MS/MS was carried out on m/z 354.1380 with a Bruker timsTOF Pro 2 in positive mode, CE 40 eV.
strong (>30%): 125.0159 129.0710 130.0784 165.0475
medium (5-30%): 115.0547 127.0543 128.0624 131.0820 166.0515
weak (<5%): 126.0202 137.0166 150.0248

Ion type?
[M+H]+
What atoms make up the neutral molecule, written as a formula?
C20H20ClN3O
Tentative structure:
c1cc(Cl)ccc1C(NCc1cc(=O)n2cccc(C)c2n1)C1CC1
